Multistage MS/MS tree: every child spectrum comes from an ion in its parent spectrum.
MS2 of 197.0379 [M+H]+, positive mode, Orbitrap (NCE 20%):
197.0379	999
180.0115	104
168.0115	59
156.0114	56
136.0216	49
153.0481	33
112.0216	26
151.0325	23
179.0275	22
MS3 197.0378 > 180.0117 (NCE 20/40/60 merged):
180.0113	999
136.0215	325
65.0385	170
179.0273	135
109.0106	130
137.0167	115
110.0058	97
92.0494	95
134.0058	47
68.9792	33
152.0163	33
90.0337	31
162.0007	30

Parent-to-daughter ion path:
C8H9N2O2S+ -(H3N)-> C8H6NO2S+
1. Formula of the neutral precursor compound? C8H8N2O2S
2. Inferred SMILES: Cc1nn(C)c2sc(C(=O)O)cc12
